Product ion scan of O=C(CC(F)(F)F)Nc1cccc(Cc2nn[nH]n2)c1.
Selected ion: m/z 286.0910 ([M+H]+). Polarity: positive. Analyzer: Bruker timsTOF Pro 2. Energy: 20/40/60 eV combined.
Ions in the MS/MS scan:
286.092 (3, C11H11F3N5O+), 243.075 (23), 216.063 (100, C10H9F3NO+), 159.055 (4), 132.045 (4, C8H6NO+), 131.061 (3), 116.050 (3, C8H6N+), 111.006 (5, C3H2F3O+), 107.050 (4), 106.066 (26, C7H8N+), 104.050 (2, C7H6N+), 79.055 (10), 77.039 (15, C6H5+)
